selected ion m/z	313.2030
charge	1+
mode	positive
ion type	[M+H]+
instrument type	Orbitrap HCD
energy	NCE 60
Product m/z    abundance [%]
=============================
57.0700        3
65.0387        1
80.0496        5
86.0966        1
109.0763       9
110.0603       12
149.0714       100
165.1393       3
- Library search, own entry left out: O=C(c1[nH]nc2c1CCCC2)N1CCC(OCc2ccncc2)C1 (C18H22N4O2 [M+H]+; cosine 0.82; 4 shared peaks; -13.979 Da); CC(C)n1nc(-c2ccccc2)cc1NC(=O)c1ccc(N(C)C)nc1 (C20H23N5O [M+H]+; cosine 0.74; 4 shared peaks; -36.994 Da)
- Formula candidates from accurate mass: C18H24N4O (+2.3 ppm), C14H29FO6 (+2.9 ppm), C8H22F2N10O (+3.6 ppm), C8H25FN10S (-3.6 ppm), C18H32S2 (+3.8 ppm); 10 CHNOPSFCl formulas within 5 ppm
- What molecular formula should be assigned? C18H24N4O
- Assigned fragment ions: 165.1393 C10H17N2+; 149.0714 C8H9N2O+; 110.0603 C6H8NO+; 109.0763 C6H9N2+; 80.0496 C5H6N+; 57.0700 C4H9+
- What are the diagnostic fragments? 57.0700 = butyl cation
- Structure, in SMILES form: Cc1cc(NC(=O)N(Cc2ccccn2)CC(C)C)cc(C)n1
